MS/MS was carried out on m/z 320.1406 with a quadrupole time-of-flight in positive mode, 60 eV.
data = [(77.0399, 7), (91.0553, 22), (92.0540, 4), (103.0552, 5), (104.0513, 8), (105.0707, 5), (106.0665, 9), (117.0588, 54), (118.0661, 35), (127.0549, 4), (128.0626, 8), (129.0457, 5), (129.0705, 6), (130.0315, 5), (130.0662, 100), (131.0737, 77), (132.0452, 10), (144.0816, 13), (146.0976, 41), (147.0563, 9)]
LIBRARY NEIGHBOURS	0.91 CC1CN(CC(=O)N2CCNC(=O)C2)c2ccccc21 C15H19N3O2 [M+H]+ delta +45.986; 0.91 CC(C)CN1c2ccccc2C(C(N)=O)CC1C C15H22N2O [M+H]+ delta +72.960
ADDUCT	[M+H]+
FORMULA	C19H17N3O2
GROUPS	amide; benzene ring
SMILES	CC1Cc2ccccc2N1C(=O)Cn1c(=O)cnc2ccccc21
